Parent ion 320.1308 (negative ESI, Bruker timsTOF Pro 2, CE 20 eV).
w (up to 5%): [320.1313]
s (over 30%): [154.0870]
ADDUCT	[M-H]-
FORMULA	C17H20FNO4
SMILES	O=C(O)C(CNC(=O)C12CCCC1OCC2)c1ccc(F)cc1
NAME	rac-3-{[(3aR,6aS)-hexahydro-2H-cyclopenta[b]furan-3a-yl]formamido}-2-(4-fluorophenyl)propanoic acid
